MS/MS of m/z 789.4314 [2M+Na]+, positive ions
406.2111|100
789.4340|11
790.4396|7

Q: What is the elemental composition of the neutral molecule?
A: C22H29N3O3
Q: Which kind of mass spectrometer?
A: Bruker timsTOF Pro 2
Q: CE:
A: 20 eV
Q: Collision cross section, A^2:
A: 285.7
